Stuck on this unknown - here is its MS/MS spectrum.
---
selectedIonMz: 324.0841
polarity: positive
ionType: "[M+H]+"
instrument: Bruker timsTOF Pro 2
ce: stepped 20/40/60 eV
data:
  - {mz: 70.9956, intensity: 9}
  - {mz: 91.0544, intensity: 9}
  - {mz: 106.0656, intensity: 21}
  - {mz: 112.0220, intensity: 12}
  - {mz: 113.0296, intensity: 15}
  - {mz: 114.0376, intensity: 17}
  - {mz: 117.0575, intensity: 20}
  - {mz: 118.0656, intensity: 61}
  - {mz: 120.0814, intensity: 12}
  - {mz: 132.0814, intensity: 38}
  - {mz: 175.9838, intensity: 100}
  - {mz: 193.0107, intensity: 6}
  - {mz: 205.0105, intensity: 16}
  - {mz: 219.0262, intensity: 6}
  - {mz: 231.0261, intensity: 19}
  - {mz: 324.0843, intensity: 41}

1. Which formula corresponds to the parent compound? C14H17N3O2S2
2. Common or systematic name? 1-[(2,4-dimethyl-1,3-thiazol-5-yl)sulfonyl]-N-phenylazetidin-3-amine
3. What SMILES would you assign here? Cc1nc(C)c(S(=O)(=O)N2CC(Nc3ccccc3)C2)s1
